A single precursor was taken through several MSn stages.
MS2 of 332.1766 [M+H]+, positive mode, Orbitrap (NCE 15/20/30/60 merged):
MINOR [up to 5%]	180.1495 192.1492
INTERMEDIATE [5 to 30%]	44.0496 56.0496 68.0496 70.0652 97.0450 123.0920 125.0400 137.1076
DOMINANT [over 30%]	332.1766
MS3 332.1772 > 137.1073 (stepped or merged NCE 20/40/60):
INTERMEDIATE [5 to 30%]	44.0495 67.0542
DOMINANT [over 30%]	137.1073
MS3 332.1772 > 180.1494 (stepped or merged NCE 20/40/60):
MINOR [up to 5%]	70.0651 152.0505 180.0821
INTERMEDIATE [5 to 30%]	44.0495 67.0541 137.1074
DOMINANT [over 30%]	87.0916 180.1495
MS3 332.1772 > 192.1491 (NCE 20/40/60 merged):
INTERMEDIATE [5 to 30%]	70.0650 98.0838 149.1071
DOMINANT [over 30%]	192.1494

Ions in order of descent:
C18H23FN3O2+ -(C10H10FNO2)-> C8H13N2+
C18H23FN3O2+ -(C8H5FO2)-> C10H18N3+
C18H23FN3O2+ -(C7H5FO2)-> C11H18N3+
Formula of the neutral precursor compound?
C18H22FN3O2
Give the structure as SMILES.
N#CC1CCC(N2CCN(C(=O)COc3ccc(F)cc3)CC2)C1
